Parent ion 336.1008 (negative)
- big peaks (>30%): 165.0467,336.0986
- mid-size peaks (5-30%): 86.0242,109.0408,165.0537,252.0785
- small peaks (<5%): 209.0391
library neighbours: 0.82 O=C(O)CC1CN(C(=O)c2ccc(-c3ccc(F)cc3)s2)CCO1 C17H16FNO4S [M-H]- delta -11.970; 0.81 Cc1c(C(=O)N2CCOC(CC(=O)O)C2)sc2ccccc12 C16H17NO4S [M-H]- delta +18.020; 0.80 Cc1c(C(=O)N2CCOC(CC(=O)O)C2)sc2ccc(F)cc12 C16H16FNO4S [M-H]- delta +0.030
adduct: [M-H]-
formula: C17H20ClNO4
smiles: O=C(O)CC1CN(C(=O)C2(c3cccc(Cl)c3)CCC2)CCO1
instrument: Bruker timsTOF Pro 2
collision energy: 20/40/60 eV combined
ccs: 187.5
